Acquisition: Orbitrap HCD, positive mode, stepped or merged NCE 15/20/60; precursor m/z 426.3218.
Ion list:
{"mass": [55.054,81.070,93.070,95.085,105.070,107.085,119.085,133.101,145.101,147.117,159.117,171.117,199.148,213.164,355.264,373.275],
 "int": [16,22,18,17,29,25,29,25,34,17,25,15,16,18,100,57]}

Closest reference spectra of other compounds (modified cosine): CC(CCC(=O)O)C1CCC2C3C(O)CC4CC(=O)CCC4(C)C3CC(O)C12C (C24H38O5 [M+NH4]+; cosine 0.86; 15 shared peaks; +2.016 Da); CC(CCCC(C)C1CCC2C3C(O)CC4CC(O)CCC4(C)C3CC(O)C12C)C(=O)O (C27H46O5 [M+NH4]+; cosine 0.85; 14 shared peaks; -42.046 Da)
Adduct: [M+NH4]+
From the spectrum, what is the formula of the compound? C24H40O5
Compound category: Steroids and steroid derivatives / Bile acids, alcohols and derivatives
Predicted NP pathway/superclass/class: Terpenoids; Steroids; Cholane steroids
Proposed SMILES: CC(CCC(=O)O)C1CCC2C3C(O)CC4CC(O)CCC4(C)C3CC(O)C12C
Isolated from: Homo sapiens, Caenorhabditis elegans
